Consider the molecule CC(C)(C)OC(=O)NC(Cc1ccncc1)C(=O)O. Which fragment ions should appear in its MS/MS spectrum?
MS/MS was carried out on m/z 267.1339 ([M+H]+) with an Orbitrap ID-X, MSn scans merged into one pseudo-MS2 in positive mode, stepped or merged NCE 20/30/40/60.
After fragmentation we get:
51.0229|17
77.0385|3 = C6H5+
78.0337|3 = C5H4N+
79.0416|3 = C5H5N+
80.0494|3 = C5H6N+
93.0572|15 = C6H7N+
94.0650|5 = C6H8N+
95.0490|3
96.0443|6 = C5H6NO+
104.0494|73 = C7H6N+
106.0650|3 = C7H8N+
122.0599|3 = C7H8NO+
150.0548|100 = C8H8NO2+
167.0814|4 = C8H11N2O2+
211.0714|52 = C9H11N2O4+
267.1342|7 = C13H19N2O4+
